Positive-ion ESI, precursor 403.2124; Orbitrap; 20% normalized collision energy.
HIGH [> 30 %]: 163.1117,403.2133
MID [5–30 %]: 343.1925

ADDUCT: [M+H]+
NEUTRAL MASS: 402.2042
FORMULA: C23H30O6
PRECURSOR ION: C23H31O6+
FRAGMENTS: 343.1925 C21H27O4+; 163.1117 C11H15O+
CLASS: Pregnane steroids
SMILES: CC(=O)OCC(=O)C1(O)CCC2C3CCC4=CC(=O)CCC4(C)C3C(=O)CC21C
NAME: Cortisone acetate
